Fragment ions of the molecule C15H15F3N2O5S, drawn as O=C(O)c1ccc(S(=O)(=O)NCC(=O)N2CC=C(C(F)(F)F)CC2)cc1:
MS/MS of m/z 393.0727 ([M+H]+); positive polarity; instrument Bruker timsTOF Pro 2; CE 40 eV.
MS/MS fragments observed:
Peak m/z,intensity,assignment
115.0362,161,
121.0292,999,
135.0423,153,C6H6F3+
139.0394,69,
149.0359,412,
150.0492,103,
152.0690,460,C6H9F3N+
158.0419,55,
178.0483,253,C7H7F3NO+
184.9910,737,
198.0231,44,
214.0183,98,
